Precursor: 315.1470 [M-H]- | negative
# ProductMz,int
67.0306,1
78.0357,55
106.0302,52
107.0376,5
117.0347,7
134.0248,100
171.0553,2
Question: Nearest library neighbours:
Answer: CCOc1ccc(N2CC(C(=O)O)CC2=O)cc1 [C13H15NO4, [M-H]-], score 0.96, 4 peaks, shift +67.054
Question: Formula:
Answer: C16H20N4O3
Question: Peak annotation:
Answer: 134.0248 C7H4NO2-, 106.0302 C6H4NO-, 78.0357 C5H4N-
Question: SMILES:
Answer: CN(C)C(=O)COc1ccc(NC(=O)CCn2cccn2)cc1
Question: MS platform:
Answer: Bruker timsTOF Pro 2
Question: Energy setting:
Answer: 60 eV
Question: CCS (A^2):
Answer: 185.2
